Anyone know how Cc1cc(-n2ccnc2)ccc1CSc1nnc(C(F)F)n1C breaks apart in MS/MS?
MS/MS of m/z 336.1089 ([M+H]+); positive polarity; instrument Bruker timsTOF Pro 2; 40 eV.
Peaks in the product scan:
S (over 30%) | 172.100, 203.064
M (5 to 30%) | 157.077, 171.092
W (up to 5%) | 104.062, 130.066, 159.092
